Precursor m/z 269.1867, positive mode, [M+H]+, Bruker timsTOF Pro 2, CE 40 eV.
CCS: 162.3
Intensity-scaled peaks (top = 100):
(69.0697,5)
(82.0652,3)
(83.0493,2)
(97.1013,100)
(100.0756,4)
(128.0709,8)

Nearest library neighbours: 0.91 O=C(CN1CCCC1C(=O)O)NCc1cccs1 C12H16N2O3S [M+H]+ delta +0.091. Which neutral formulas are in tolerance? C7H24N8OS (+0.2 ppm), C11H25FN2O4 (-1.5 ppm), C14H24N2O3 (+2.7 ppm), C8H25N6O2P (+6.6 ppm), C14H24F4 (-7.4 ppm); 10 CHNOPSFCl formulas within 10 ppm. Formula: C14H24N2O3. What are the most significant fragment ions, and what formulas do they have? 128.0709 C6H10NO2+; 100.0756 C5H10NO+; 97.1013 C7H13+; 69.0697 C5H9+. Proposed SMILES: CCC1(C(=O)NCC2CCC(C(N)=O)O2)CCCC1.
